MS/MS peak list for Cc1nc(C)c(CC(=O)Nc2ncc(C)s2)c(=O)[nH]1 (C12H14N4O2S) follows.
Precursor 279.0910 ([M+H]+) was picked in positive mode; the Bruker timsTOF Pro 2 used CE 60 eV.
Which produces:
#m/e int assignment
73.011 36.1
75.006 2.2
80.049 13.7
84.045 3.3
88.021 10.0
94.065 5.6
96.045 30.5
109.076 2.3 C6H9N2+
115.032 36.8 C4H7N2S+
137.071 100.0 C7H9N2O+
CCS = 161.0
